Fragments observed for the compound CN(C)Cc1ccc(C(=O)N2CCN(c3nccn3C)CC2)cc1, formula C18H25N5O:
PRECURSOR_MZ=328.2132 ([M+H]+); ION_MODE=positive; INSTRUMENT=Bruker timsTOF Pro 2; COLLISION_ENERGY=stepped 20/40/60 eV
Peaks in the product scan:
mz,intensity
328.213,100
283.156,12
165.114,17
162.092,58
134.097,21
105.034,64
103.055,7
77.039,15
